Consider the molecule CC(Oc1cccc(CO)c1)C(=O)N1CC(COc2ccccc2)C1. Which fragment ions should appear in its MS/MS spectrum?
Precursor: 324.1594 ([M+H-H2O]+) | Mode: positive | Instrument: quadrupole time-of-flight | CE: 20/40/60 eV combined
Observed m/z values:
"Peak m/z","Relative"
"77.038","23"
"79.054","13"
"91.055","10"
"103.055","9"
"105.070","23"
"107.050","42"
"115.055","7"
"133.065","32"
"159.081","10"
"161.060","5"
"176.106","8"
"296.165","18"
"324.160","100"
